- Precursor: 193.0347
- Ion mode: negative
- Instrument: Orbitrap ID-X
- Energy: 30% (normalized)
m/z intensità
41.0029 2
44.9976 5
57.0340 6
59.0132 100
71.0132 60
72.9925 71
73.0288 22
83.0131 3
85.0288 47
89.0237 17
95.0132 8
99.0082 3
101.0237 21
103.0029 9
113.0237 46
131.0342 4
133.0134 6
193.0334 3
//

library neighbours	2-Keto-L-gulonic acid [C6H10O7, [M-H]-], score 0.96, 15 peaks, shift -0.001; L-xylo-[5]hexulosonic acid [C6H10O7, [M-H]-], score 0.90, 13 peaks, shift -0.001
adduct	[M-H]-
formula	C6H10O7
class	Organic oxygen compounds > Organooxygen compounds > Carbohydrates and carbohydrate conjugates
np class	Carbohydrates / Saccharides / Monosaccharides
name	D-GalA
smiles	O=C(O)C1OC(O)C(O)C(O)C1O
reported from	Solanum lycopersicum, Eremurus turkestanicus, Eremurus roseolus, Eremurus luteus and 1 more
